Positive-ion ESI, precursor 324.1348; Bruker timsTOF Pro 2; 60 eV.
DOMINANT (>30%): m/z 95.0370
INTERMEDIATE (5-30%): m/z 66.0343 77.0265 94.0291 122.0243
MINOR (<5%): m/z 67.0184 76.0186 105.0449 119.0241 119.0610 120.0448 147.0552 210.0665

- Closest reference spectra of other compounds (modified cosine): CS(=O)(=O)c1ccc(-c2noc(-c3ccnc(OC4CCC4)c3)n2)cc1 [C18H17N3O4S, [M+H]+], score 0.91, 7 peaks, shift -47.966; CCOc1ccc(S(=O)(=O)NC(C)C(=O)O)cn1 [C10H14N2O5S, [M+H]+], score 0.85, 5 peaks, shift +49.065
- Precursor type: [M+H]+
- Calculate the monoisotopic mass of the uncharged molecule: 323.1270
- Formulas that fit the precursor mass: C11H22F4NO3P (+0.6 ppm), C18H17N3O3 (+1.6 ppm), C10H22ClN7OS (-6.1 ppm); 43 CHNOPSFCl formulas within 10 ppm
- Formula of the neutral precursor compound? C18H17N3O3
- Peak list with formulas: 95.0370 C5H5NO+, 94.0291 C5H4NO+, 77.0265 C5H3N+, 76.0186 C5H2N+, 66.0343 C4H4N+
- Notes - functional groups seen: methoxy, benzene ring, pyridine
- Report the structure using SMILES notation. COc1ccccc1-c1noc(-c2ccnc(OC3CCC3)c2)n1
